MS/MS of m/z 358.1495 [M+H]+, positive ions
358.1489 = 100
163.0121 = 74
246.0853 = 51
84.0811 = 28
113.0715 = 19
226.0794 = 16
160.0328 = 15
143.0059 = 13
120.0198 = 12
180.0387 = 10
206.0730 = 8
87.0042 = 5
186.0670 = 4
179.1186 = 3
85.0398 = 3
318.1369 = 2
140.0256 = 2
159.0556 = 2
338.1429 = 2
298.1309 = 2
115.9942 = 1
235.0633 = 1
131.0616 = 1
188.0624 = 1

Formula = C15H18F3N5O2
Rdbe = 8
Groups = amide, pyrazole, trifluoromethyl
Smiles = c1(C(F)(F)F)cn[nH]c1C(=O)NC1CCCC1Oc1cnn(CC)c1
Instrument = Bruker timsTOF Pro 2
Collision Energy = 20/40/60 eV combined
Ccs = 176.6
